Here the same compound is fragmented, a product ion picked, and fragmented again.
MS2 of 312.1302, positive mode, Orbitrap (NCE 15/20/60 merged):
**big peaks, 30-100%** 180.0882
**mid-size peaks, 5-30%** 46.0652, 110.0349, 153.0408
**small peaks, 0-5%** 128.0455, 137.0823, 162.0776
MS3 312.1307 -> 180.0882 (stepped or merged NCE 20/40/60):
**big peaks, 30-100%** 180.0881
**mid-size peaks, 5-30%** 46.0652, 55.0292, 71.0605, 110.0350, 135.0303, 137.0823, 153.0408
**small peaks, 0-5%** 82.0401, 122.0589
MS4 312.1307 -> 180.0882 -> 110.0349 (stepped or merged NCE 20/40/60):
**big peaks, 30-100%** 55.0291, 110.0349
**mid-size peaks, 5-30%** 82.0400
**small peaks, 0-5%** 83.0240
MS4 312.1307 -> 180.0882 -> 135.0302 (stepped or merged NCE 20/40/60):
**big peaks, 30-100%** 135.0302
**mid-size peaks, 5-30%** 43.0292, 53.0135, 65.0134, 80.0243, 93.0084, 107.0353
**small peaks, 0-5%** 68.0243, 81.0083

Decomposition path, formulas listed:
C12H18N5O5+ -(C5H8O4)-> C7H10N5O+ -(C2H7N)-> C5H3N4O+
Adduct	[M+H]+
Formula	C12H17N5O5
Smiles	C1(O)C(O)C(CO)OC1n1cnc2c(=O)nc(N(C)C)[nH]c21
Name	N,N-Dimethylguanosine
